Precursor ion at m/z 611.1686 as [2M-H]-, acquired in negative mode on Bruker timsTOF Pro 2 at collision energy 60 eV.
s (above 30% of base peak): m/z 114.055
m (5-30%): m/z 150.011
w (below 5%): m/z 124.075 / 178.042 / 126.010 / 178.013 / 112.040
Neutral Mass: 306.0884
Formula: C14H15ClN4O2
Fragments: 114.055 C5H8NO2-
Rdbe: 9
Smiles: O=C(O)C1CCCN1Cc1cn(-c2ccc(Cl)cc2)nn1
